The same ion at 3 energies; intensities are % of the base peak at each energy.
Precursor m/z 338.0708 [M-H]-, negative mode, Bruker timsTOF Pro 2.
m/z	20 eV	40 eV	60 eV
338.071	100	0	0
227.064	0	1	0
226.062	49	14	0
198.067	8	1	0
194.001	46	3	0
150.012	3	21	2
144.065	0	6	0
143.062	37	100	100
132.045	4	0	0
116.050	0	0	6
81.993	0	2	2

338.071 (C18H13ClN3O2-) rules the low-energy spectrum, and 143.062 (C9H7N2-) rules the high-energy one.
1. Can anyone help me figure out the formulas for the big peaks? 226.062 C12H8N3O2-, 194.001 C9H5ClNO2-, 150.012 C8H5ClN-, 143.062 C9H7N2-
2. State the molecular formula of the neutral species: C18H14ClN3O2
3. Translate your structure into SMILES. O=C(CNC(=O)c1ccccc1Cl)Nc1ccc2ncccc2c1
